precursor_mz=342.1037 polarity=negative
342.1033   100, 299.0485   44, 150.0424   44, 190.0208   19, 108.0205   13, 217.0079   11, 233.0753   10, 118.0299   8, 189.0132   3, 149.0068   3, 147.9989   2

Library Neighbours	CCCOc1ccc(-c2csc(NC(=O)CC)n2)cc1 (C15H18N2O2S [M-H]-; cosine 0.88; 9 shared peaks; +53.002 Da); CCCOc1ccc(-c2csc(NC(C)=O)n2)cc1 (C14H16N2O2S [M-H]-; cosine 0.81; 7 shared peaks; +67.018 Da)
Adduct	[M-H]-
Candidate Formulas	C13H24ClFNO4P (-1.7 ppm), C16H17N5O2S (+2.0 ppm), C12H25NO6S2 (-3.9 ppm), C13H16ClF2N7 (-4.1 ppm); 72 CHNOPSFCl formulas within 10 ppm
Formula	C16H17N5O2S
Fragments	299.0485 C13H9N5O2S-; 190.0208 C7H4N5S-; 108.0205 C4H2N3O-
Smiles	CC(C)Oc1ccc(-c2csc(NC(=O)Cn3cncn3)n2)cc1
Instrument	Bruker timsTOF Pro 2
Collision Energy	stepped 20/40/60 eV
Ccs	191.0
